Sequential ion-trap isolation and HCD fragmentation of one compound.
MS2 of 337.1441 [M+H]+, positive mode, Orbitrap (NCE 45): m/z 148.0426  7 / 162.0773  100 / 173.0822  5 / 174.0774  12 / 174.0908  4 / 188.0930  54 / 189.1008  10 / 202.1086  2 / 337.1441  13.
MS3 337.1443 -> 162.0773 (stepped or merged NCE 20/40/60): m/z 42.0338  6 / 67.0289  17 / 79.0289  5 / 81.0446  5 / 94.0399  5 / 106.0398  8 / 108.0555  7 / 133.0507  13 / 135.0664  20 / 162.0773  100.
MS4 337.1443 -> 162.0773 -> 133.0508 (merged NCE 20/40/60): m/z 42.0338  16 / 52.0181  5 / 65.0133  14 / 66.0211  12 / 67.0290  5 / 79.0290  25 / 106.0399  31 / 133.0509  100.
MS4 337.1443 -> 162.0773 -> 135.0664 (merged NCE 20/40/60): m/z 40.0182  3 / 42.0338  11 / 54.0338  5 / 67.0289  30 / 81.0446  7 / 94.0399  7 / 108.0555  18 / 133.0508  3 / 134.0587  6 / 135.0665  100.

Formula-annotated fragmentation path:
C14H21N6O2S+ -(C7H13NO2S)-> C7H8N5+ -(CH3N)-> C6H5N4+
C14H21N6O2S+ -(C7H13NO2S)-> C7H8N5+ -(CHN)-> C6H7N4+
Question: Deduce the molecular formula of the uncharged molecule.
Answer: C14H20N6O2S
Question: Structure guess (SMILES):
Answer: CN(CC1CN(c2ncnc3ncn(C)c23)C1)S(=O)(=O)C1CC1
